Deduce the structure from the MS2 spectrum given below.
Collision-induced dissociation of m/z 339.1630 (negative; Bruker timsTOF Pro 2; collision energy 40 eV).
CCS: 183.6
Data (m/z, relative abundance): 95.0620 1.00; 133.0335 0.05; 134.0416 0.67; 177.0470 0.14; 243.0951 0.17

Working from [M-H]-: M = 339.1630 + 1.0073 = 340.1703 Da.
Elemental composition C19H21FN4O (+1.0 ppm, RDBE 11), picked from 43 formulas within 10 ppm.
Consistent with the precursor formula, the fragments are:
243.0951 C14H12FN2O-, loss of C5H8N2
177.0470 C9H6FN2O-, loss of C10H14N2
134.0416 C8H5FN-, loss of C11H15N3O
133.0335 C8H4FN-, loss of C11H16N3O
95.0620 C5H7N2-, loss of C14H13FN2O
The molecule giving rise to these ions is Cc1cc(C)n(CC2CCCN2C(=O)c2cc3cc(F)ccc3[nH]2)n1 (C19H21FN4O).
